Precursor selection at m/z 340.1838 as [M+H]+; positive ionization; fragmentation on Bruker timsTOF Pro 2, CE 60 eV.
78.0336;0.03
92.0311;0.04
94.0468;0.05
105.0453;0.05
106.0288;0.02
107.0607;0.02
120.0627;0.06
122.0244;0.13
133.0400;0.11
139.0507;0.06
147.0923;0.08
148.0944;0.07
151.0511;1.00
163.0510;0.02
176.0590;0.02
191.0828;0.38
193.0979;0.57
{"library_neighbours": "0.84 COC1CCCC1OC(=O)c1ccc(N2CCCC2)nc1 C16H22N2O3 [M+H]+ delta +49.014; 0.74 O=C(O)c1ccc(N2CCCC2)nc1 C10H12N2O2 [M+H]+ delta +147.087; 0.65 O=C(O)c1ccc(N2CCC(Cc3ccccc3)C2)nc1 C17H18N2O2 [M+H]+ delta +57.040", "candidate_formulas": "C17H23F2N3O2 (+2.0 ppm), C17H26FN3OS (-4.5 ppm), C14H30ClN3O2S (+5.3 ppm); 33 CHNOPSFCl formulas within 10 ppm", "formula": "C17H23F2N3O2", "fragments": "193.0979 C10H13N2O2+, 191.0828 C10H11N2O2+, 151.0511 C7H7N2O2+, 148.0944 C7H12F2N+, 133.0400 C7H5N2O+, 122.0244 C6H4NO2+, 120.0627 C5H8F2N+, 94.0468 C3H6F2N+", "smiles": "O=C(OC1CCN(CC(F)F)CC1)c1ccc(N2CCCC2)nc1"}
